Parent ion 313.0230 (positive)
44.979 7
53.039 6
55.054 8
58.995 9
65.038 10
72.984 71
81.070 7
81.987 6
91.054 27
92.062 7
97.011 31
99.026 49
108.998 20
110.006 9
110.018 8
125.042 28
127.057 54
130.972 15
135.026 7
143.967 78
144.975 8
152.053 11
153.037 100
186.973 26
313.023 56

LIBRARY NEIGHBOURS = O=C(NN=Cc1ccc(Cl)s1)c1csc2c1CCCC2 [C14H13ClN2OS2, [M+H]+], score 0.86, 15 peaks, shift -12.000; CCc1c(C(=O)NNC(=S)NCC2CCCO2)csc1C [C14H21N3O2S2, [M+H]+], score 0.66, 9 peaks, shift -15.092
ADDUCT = [M+H]+
NEUTRAL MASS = 312.0158
FORMULA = C13H13ClN2OS2
FRAGMENTS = 153.037 C8H9OS+, 143.967 C5H3ClNS+, 127.057 C7H11S+
GROUPS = amide, thiophene, aryl chloride
SMILES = CCc1c(C(=O)NN=Cc2ccc(Cl)s2)csc1C
INSTRUMENT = Orbitrap ID-X, MSn scans merged into one pseudo-MS2
COLLISION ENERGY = stepped or merged NCE 20/30/40/60
